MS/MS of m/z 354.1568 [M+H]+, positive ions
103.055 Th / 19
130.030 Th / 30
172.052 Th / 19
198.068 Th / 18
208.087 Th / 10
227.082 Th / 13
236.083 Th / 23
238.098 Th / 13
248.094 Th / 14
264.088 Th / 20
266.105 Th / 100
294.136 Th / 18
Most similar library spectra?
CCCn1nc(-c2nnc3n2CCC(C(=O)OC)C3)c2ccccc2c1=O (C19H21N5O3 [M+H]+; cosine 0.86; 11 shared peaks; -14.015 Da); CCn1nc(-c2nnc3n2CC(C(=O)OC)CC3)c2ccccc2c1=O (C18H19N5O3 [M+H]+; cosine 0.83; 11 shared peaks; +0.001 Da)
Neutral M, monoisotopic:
353.1488
Formula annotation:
C18H19N5O3
Can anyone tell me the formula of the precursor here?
C18H20N5O3+
Assign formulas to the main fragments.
294.136 C16H16N5O+; 266.105 C14H12N5O+; 264.088 C14H10N5O+; 248.094 C14H10N5+; 130.030 C8H4NO+
Degrees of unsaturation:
12
Canonical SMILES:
O(C)C(=O)C1CCn2c(nnc2-c2nn(CC)c(=O)c3ccccc23)C1
MS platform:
Bruker timsTOF Pro 2
Energy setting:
60 eV
Collision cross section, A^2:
184.5
